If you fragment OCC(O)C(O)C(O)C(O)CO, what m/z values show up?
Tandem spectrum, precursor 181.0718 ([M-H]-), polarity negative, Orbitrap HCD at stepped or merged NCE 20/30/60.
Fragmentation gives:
mz: [41.003,43.019,44.998,55.019,59.013,71.013,73.029,85.029,89.024,101.024,119.035,163.061,181.072]
intensity: [10,10,18,11,86,68,27,13,63,53,11,9,100]
annotation: ["C2HO-","C2H3O-",null,"C3H3O-","C2H3O2-","C3H3O2-","C3H5O2-","C4H5O2-","C3H5O3-","C4H5O3-","C4H7O4-","C6H11O5-","C6H13O6-"]
